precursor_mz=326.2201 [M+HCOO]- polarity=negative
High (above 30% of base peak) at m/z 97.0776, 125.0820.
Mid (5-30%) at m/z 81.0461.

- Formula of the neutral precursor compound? C14H27N5O
- Propose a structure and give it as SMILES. CC(C(=O)NC(C)C(C)(C)C)n1nnnc1C(C)(C)C
- Instrument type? Bruker timsTOF Pro 2
- Which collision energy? 60 eV
- CCS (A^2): 177.1
